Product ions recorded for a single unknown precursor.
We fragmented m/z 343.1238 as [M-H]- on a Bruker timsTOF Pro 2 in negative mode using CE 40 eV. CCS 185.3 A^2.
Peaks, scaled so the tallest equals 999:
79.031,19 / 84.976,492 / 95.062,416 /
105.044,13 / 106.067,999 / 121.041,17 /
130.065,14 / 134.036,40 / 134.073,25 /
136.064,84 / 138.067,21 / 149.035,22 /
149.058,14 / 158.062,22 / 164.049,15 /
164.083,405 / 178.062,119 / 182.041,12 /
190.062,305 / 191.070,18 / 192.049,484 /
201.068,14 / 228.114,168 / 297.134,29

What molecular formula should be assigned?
C17H20N4O2S
Structure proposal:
Cc1ccc(NC(=O)C2CSCN2C(=O)c2cnn(C)c2C)cc1
